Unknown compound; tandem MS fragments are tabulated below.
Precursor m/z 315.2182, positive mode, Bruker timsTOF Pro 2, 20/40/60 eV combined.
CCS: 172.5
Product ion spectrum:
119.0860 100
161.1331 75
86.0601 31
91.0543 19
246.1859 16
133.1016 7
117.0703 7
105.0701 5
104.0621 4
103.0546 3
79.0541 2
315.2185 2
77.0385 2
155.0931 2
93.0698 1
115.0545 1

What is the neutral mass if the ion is [M+H]+? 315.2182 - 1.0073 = 314.2109 Da.
Neutral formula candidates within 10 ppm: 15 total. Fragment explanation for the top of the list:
C18H26N4O +0.8 ppm, 99%
C15H27FN4O2 -2.8 ppm, 96%
C15H30N4OS -9.9 ppm, 90%
Top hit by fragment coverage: C18H26N4O [+0.8 ppm, RDBE 8]
Peak-by-peak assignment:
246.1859 C16H24NO+, loss of C2H3N3
161.1331 C12H17+, loss of C6H10N4O
119.0860 C9H11+, loss of C9H16N4O
91.0543 C7H7+, loss of C11H20N4O; benzyl/tropylium
86.0601 C4H8NO+, loss of C14H19N3
The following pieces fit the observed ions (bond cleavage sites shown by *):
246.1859 *CCCC(=O)NC(c1ccc(CC)cc1)C(C)C
161.1331 *C(c1ccc(CC)cc1)C(C)C
119.0860 *C(*)c1ccc(CC)cc1
91.0543 *Cc1ccc(*)cc1
The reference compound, CCc1ccc(C(NC(=O)CCCn2cncn2)C(C)C)cc1, has the formula C18H26N4O.
